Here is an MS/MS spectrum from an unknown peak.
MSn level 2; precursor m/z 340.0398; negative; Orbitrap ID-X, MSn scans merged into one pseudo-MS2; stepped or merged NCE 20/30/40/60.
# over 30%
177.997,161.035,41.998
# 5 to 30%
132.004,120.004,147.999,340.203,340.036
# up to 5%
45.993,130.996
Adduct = [M-H]-
Precursor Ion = C16H10N3O4S-
Diagnostic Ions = 41.998 = cyanate
Formula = C16H11N3O4S
Smiles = NC(=O)c1ccc(NC(=O)c2cc3cc([N+](=O)[O-])ccc3s2)cc1
